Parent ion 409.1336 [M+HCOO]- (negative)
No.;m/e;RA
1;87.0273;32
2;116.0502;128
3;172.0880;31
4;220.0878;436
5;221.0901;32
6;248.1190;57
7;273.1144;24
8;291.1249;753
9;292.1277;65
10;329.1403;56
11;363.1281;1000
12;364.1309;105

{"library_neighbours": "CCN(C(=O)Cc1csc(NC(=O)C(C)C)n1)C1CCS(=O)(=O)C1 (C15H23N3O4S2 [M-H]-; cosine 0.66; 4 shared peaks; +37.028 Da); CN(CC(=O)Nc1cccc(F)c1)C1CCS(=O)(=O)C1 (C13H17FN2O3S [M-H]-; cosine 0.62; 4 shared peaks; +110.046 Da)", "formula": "C20H20N4OS", "fragments": "363.1281 C20H19N4OS-; 291.1249 C17H15N4O-; 220.0878 C14H10N3-; 172.0880 C10H10N3-; 87.0273 C4H7S-", "smiles": "C=CCSCC(=O)NCc1cn(-c2ccccc2)nc1-c1ccncc1", "instrument": "Bruker timsTOF Pro 2", "collision_energy": "20/40/60 eV combined", "ccs": "200.2"}
